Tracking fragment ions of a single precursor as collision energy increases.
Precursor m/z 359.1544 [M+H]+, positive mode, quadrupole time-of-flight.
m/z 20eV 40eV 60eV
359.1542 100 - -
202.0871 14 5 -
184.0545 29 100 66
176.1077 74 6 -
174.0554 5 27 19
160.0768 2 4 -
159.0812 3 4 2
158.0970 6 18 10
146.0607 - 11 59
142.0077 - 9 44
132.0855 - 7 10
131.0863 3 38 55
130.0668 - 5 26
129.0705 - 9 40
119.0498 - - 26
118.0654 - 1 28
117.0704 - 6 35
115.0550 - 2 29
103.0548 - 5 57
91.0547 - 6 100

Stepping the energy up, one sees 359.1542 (C18H23N4O2S+) lose its lead to 91.0547 (C7H7+).
Exercise: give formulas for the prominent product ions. 202.0871 C12H12NO2+, 184.0545 C7H10N3OS+, 176.1077 C11H14NO+, 174.0554 C10H8NO2+, 158.0970 C11H12N+, 146.0607 C9H8NO+, 142.0077 C4H4N3OS+, 131.0863 C10H11+
Which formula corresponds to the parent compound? C18H22N4O2S
Tentative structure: CC(C)Cc1nnc(NC(=O)N2CCC3(C2)OCc2ccccc23)s1
